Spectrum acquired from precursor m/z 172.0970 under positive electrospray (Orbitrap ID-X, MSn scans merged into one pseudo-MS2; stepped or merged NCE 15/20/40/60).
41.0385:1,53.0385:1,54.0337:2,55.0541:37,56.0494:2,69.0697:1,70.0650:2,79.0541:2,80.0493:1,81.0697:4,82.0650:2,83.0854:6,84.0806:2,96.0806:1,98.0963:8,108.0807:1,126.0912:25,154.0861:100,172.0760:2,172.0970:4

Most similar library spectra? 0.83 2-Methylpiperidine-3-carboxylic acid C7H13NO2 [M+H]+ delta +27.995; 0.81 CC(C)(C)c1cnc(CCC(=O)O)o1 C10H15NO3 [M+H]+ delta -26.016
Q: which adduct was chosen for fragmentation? [M+H]+
Neutral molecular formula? C8H13NO3
How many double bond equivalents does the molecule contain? 3
Elucidated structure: O=C(O)CC1CCCCNC1=O
So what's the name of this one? 2-(2-oxoazepan-3-yl)acetic acid
